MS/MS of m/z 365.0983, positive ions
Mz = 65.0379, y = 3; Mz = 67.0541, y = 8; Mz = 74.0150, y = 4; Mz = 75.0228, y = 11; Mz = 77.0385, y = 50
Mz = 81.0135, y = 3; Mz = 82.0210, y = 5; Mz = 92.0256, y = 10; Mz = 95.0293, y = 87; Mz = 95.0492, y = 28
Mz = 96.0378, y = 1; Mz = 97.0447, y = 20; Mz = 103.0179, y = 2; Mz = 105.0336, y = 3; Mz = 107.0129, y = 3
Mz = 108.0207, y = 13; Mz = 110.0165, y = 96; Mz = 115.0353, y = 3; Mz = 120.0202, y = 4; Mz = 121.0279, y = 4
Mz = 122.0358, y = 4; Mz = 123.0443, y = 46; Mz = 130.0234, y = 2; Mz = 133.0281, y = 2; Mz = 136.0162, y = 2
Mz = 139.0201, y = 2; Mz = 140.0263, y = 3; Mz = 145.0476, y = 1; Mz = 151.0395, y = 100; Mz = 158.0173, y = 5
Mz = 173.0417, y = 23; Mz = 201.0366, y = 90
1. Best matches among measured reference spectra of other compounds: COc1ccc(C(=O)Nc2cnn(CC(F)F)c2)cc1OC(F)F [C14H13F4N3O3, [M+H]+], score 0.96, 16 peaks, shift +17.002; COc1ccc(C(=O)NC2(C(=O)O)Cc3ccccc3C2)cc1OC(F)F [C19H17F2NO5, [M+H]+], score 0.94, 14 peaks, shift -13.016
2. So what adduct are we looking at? [M+H]+
3. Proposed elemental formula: C14H18F2N2O5S
4. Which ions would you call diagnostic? 77.0385 = phenyl
5. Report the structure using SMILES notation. O=S(C)(=O)N1CCN(C(=O)c2ccc(OC)c(OC(F)F)c2)CC1
6. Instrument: Bruker timsTOF Pro 2
7. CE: 60 eV
8. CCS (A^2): 178.1
